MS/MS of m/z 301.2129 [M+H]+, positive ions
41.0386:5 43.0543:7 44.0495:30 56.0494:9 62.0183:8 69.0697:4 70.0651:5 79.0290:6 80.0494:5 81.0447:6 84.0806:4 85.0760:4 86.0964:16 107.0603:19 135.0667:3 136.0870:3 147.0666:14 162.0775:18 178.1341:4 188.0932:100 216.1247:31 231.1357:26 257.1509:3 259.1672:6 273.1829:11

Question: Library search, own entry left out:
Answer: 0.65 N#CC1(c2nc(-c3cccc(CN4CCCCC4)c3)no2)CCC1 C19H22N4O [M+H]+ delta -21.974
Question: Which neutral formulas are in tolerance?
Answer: C16H24N6 (-2.1 ppm), C15H28N2O4 (+2.4 ppm), C18H27F3 (-2.9 ppm)
Question: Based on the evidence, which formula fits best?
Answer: C16H24N6
Question: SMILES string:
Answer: CC(C)N1CCN(c2ccc3nnc(C4CCC4)n3n2)CC1
Question: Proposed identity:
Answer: 1-{3-CYCLOBUTYL-[1,2,4]TRIAZOLO[4,3-B]PYRIDAZIN-6-YL}-4-(PROPAN-2-YL)PIPERAZINE
Question: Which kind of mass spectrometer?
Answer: Orbitrap ID-X
Question: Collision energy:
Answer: 60% (normalized)
